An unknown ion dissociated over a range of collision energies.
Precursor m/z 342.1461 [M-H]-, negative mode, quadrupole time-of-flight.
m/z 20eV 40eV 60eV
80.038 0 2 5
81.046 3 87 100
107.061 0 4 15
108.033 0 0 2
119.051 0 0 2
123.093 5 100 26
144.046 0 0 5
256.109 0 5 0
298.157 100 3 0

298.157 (C17H20N3O2-) is most intense at low collision energy but is overtaken by 81.046 (C4H5N2-) at high collision energy.
{"formula": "C18H21N3O4", "smiles": "Cc1c(C(=O)NC(C(=O)O)c2ccc3c(c2)CCO3)cnn1C(C)C"}
